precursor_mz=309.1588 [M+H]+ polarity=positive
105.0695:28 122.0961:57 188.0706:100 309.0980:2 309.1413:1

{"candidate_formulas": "C12H17FN8O (+1.9 ppm), C19H20N2O2 (-3.1 ppm), C12H25FN4S2 (+3.4 ppm), C17H19F3N2 (+4.8 ppm); 14 CHNOPSFCl formulas within 5 ppm", "formula": "C19H20N2O2", "instrument": "Orbitrap ID-X", "collision_energy": "20% (normalized)"}
